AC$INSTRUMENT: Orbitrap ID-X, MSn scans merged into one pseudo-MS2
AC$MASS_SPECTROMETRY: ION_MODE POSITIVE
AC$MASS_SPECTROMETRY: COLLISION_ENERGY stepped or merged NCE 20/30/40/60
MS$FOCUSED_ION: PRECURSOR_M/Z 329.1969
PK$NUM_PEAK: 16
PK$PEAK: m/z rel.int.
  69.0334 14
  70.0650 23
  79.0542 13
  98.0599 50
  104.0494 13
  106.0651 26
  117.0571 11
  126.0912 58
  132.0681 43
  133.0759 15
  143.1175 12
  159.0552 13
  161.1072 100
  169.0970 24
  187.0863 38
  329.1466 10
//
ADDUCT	[M+H]+
NEUTRAL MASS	328.1899
PRECURSOR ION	C18H25N4O2+
FORMULA	C18H24N4O2
RDBE	9
GROUPS	lactam, urea, benzene ring, indole
SMILES	CCn1cc(NC(=O)NCCCN2CCCC2=O)c2ccccc21
